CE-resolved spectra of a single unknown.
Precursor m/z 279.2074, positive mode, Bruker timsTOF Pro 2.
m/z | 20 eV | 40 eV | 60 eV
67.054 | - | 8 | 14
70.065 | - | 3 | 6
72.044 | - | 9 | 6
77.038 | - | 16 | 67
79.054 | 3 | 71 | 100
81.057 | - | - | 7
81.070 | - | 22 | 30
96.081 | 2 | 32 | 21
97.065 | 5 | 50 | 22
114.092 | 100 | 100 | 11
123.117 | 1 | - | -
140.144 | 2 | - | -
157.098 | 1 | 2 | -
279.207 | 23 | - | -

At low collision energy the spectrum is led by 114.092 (C6H12NO+); at high energy, 79.054 (C6H7+) takes over.
ADDUCT: [M+H]+
FRAGMENTS: 114.092 C6H12NO+, 97.065 C6H9O+, 96.081 C6H10N+, 81.070 C6H9+, 79.054 C6H7+, 77.038 C6H5+, 67.054 C5H7+
FORMULA: C16H26N2O2
SMILES: O=C(NC1CCCC(C2CC2)C1)NC1CC2CCC1O2
